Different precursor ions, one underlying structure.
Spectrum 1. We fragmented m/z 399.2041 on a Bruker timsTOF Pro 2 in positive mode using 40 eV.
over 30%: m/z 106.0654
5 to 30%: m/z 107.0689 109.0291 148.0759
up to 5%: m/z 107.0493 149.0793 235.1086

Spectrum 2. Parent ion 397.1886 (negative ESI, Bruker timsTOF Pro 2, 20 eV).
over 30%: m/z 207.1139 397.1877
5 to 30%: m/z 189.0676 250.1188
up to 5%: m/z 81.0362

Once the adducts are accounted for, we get 398.1968 from 399.2041 as [M+H]+, 398.1959 from 397.1886 as [M-H]-.
{"formula": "C21H26N4O4", "fragments": "from the [M-H]- precursor, 250.1188 C12H16N3O3-; 207.1139 C11H15N2O2-; 189.0676 C10H9N2O2-", "smiles": "CC(=O)Nc1ccc(CNC(=O)N2CCC(NC(=O)c3ccoc3C)CC2)cc1"}
